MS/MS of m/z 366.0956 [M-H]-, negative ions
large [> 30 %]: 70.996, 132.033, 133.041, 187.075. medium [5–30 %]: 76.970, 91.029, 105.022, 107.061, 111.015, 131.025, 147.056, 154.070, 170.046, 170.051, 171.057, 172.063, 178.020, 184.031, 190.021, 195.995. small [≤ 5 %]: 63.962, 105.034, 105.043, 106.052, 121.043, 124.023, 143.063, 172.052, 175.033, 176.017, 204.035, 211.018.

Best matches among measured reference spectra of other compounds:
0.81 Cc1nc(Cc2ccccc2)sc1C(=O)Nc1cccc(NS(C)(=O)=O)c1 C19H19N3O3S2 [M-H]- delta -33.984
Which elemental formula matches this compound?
C16H21N3O3S2
Predicted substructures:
amide; aniline nitrogen; sulfonamide; benzene ring; thiazole
Annotated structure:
CCCCc1nc(C)c(C(=O)Nc2cccc(NS(C)(=O)=O)c2)s1
Instrument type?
Bruker timsTOF Pro 2
CE:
60 eV
Collision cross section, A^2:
188.6
